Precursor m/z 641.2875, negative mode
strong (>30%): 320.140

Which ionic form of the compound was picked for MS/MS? [2M-H]-. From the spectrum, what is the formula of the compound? C19H19N3O2. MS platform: Bruker timsTOF Pro 2. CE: 20 eV. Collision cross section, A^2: 237.6.
